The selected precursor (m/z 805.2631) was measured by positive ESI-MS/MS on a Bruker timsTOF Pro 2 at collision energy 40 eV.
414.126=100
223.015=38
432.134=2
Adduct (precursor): [2M+Na]+
What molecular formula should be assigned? C19H22FN3O3S
Precursor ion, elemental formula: C38H44F2N6NaO6S2+
SMILES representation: Cc1[nH]c(C(=O)N2CC3(CCCC3)c3cccc(F)c32)c(C)c1S(N)(=O)=O
